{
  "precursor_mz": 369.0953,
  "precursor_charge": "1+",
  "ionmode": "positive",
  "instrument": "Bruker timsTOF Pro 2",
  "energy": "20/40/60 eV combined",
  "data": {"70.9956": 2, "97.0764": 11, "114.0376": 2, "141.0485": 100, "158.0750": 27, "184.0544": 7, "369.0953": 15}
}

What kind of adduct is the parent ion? [M+H]+
Give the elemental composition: C16H18ClFN4OS
Any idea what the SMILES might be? CN(C)c1nc(CNC(=O)NC2CC2c2ccc(Cl)c(F)c2)cs1
